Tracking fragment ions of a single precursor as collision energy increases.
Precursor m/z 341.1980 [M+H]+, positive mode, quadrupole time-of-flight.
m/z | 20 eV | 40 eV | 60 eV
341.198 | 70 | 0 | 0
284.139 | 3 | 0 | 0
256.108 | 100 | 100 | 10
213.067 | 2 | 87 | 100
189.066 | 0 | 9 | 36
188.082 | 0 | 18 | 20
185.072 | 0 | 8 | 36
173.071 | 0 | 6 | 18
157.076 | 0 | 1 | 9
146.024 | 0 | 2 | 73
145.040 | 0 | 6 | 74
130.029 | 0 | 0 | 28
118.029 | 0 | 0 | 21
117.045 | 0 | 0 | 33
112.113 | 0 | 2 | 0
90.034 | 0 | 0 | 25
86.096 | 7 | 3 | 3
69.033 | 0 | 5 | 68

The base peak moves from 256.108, C14H14N3O2+, at the lowest energy to 213.067, C12H9N2O2+, at the highest.
Which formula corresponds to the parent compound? C19H24N4O2. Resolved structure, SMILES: CCN(CCNC(=O)c1cccc(-c2noc(C3CC3)n2)c1)C1CC1. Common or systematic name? N-{2-[cyclopropyl(ethyl)amino]ethyl}-3-(5-cyclopropyl-1,2,4-oxadiazol-3-yl)benzamide.
